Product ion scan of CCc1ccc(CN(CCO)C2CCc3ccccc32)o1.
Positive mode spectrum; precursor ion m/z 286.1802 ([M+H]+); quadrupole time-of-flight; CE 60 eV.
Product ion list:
strong (>30%): 91.0552 [C7H7+] 94.0421 [C6H6O+] 109.0656 [C7H9O+] 115.0549 [C9H7+] 117.0704 [C9H9+]
medium (5-30%): 77.0396 [C6H5+] 79.0551 [C6H7+] 81.0706 [C6H9+]
Ion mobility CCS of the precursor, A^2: 168.2
